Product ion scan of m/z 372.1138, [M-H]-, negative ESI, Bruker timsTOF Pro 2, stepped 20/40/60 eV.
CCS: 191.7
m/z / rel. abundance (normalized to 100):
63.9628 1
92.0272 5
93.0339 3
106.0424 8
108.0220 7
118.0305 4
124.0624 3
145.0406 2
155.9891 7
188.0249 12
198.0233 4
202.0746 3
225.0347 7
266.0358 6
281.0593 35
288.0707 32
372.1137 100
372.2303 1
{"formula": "C17H19N5O3S", "smiles": "CC(NS(=O)(=O)c1ccc(OCc2ccccc2)cc1)c1nnnn1C"}
